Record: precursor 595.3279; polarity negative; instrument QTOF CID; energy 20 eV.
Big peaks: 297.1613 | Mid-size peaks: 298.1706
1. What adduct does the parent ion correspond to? [2M-H]-
2. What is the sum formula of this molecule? C18H22N2O2
3. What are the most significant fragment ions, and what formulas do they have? 297.1613 C18H21N2O2-
